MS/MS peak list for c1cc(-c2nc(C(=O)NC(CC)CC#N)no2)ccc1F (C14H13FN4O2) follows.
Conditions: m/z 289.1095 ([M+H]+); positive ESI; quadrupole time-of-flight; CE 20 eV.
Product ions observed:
123.025 (100) 82.066 (16) [C5H8N+] 208.053 (7) [C9H7FN3O2+] 95.030 (3) [C6H4F+]
CCS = 168.3
